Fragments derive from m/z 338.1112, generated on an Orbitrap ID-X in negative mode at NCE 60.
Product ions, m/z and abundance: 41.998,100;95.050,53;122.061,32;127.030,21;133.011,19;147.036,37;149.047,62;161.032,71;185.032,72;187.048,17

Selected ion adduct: [M-H]-
So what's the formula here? C16H16F3N3O2
Identify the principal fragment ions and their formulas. 185.032 C8H4F3N2-, 161.032 C6H4F3N2-, 41.998 CNO-
SMILES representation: Cc1cc(C(=O)NC2CN(c3cc(C(F)(F)F)ccn3)C2)c(C)o1
